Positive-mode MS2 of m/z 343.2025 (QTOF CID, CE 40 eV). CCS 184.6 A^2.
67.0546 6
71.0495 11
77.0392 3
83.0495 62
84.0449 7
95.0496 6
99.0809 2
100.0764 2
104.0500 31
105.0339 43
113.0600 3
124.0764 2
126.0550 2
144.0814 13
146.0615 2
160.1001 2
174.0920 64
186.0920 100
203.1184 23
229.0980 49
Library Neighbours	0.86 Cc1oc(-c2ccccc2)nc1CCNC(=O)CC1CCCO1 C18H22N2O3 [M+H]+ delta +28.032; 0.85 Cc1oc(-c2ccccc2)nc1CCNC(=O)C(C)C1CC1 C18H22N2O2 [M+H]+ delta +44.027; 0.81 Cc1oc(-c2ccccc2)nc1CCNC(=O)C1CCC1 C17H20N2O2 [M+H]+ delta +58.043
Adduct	[M+H]+
Formula	C20H26N2O3
Smiles	CCOC1CC(CC(=O)NCCc2nc(-c3ccccc3)oc2C)C1
